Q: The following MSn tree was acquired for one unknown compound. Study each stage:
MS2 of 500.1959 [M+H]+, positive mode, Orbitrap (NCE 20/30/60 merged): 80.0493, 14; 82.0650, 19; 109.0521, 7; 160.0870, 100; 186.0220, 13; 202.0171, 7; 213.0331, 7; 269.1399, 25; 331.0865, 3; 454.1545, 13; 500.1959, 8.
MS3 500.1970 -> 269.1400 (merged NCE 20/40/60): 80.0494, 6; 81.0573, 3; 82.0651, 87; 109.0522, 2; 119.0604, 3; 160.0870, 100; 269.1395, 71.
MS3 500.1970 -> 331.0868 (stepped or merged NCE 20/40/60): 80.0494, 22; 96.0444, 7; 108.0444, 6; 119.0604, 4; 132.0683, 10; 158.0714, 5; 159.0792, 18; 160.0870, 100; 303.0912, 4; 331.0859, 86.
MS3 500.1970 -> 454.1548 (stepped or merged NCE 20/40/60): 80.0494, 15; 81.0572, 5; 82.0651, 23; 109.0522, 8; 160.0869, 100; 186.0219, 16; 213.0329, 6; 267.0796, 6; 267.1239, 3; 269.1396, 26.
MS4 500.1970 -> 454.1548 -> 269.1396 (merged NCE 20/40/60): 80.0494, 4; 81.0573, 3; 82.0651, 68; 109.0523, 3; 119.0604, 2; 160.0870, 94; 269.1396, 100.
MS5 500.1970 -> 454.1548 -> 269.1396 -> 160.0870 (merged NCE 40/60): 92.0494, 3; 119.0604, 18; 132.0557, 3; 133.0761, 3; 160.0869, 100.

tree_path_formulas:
C24H30N5O5S+ -(C9H13NO4S)-> C15H17N4O+
C24H30N5O5S+ -(C2H6O)-> C22H24N5O4S+ -(C7H7NO3S)-> C15H17N4O+ -(C6H7NO)-> C9H10N3+
FORMULA	C24H29N5O5S
CLASS	Organoheterocyclic compounds > Benzimidazoles
SMILES	CCOC(=O)c1c(C)[nH]c(C)c1S(=O)(=O)N1CCC(C(=O)N2CCn3c2nc2ccccc23)CC1
